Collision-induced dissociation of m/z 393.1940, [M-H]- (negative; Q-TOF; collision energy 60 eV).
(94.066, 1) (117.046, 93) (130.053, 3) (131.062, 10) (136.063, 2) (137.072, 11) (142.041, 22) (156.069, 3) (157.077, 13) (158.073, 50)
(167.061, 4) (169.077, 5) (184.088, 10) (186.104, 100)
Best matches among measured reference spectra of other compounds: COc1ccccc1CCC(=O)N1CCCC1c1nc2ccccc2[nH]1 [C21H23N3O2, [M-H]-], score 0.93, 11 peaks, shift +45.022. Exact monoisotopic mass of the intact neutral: 394.2005. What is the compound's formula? C22H26N4O3. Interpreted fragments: 186.104 C11H12N3-; 158.073 C9H8N3-; 157.077 C10H9N2-; 142.041 C8H4N3-; 117.046 C7H5N2-. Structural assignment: Cc1[nH]c(C(=O)N2CCCC2c2nc3ccccc3[nH]2)c(C)c1C(=O)OC(C)C.
